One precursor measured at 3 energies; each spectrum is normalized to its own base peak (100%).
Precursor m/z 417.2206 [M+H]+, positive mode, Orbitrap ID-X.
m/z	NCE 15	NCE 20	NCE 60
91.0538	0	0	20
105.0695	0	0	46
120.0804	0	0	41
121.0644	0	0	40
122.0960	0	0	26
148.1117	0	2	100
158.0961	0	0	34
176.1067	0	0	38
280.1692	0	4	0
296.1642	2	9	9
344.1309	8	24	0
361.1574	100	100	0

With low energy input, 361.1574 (C19H25N2O3S+) is the prominent product ion; with high energy input, 148.1117 (C10H14N+) is.
{"fragments": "361.1574 C19H25N2O3S+; 344.1309 C19H22NO3S+; 176.1067 C11H14NO+; 158.0961 C11H12N+; 148.1117 C10H14N+; 122.0960 C8H12N+; 120.0804 C8H10N+; 105.0695 C8H9+", "formula": "C23H32N2O3S", "smiles": "CCc1cccc(CC)c1NC(=O)CCc1ccc(S(=O)(=O)NC(C)(C)C)cc1", "name": "3-{4-[(tert-butylamino)sulfonyl]phenyl}-N-(2,6-diethylphenyl)propanamide"}
